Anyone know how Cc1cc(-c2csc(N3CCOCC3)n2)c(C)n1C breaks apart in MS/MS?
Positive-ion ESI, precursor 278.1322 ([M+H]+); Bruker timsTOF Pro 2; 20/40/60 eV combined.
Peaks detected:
BIG PEAKS [30-100%]: [169.0882; 185.1082]
MID-SIZE PEAKS [5-30%]: [69.0584 [C4H7N+]; 92.0486 [C6H6N+]; 93.0576 [C6H7N+]; 168.0599; 168.0727]
